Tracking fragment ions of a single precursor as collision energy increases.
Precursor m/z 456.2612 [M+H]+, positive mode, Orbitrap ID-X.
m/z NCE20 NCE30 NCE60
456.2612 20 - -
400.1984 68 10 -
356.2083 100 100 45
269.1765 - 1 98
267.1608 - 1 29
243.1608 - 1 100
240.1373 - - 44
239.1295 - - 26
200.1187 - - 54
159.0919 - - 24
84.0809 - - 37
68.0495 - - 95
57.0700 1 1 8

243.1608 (C14H19N4+) becomes the base peak at high energy, while 356.2083 (C19H26N5O2+) holds that role at low energy.
{"fragments": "400.1984 C20H26N5O4+, 356.2083 C19H26N5O2+, 269.1765 C16H21N4+, 267.1608 C16H19N4+, 243.1608 C14H19N4+, 239.1295 C14H15N4+, 200.1187 C12H14N3+, 159.0919 C10H11N2+", "formula": "C24H33N5O4", "smiles": "Cc1cc(N2CCN(C3CC(C(=O)O)N(C(=O)OC(C)(C)C)C3)CC2)n(-c2ccccc2)n1"}
